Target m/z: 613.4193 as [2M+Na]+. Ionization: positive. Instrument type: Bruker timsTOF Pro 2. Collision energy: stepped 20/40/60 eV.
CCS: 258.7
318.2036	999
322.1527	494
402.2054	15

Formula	C17H29NO3
Fragments	318.2036 C17H29NNaO3+
Rdbe	4
